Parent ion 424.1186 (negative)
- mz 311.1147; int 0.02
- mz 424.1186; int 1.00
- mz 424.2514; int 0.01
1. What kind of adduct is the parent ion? [M-H]-
2. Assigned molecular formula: C21H20ClN5O3
3. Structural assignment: c1cncc(Cl)c1C(=O)NCC1CCCN(C(=O)c2n[nH]c3ccccc3c2=O)C1
4. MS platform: Orbitrap ID-X
5. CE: NCE 20%
